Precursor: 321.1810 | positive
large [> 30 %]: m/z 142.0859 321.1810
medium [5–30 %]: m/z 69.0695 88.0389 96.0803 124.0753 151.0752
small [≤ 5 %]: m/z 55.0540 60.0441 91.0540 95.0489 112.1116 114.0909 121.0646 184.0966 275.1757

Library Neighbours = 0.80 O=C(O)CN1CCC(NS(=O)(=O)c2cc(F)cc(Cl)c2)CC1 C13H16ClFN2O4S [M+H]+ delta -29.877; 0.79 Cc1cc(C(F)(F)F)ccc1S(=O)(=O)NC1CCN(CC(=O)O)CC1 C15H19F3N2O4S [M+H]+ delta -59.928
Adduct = [M+H]+
Neutral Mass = 320.1736
Candidate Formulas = C17H24N2O4 (+0.4 ppm), C17H30ClFS (-1.1 ppm), C11H25N6O3P (+3.6 ppm), C20H23F3 (-4.6 ppm); 13 CHNOPSFCl formulas within 5 ppm
Formula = C17H24N2O4
Fragments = 184.0966 C9H14NO3+; 151.0752 C9H11O2+; 142.0859 C7H12NO2+; 124.0753 C7H10NO+; 96.0803 C6H10N+; 91.0540 C7H7+; 88.0389 C3H6NO2+; 69.0695 C5H9+
Smiles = CCOc1ccc(NC(=O)CC(C(=O)O)N2CCCCC2)cc1
Instrument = Orbitrap ID-X
Collision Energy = NCE 20/30/45/60 merged
